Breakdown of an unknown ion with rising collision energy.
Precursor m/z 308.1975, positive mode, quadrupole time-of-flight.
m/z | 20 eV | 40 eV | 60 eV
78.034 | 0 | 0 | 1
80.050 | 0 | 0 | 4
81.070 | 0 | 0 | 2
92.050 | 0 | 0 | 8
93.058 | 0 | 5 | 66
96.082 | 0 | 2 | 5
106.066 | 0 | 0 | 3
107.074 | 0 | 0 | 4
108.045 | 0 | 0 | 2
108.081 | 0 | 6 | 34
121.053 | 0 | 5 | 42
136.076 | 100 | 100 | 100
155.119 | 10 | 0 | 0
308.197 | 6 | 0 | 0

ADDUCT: [M+H]+
FRAGMENTS: 155.119 C8H15N2O+, 136.076 C8H10NO+, 121.053 C7H7NO+, 108.081 C7H10N+, 93.058 C6H7N+
FORMULA: C16H25N3O3
SMILES: CCc1c(C(=O)N2CCCC(O)(CC(=O)NC)C2)ccn1C
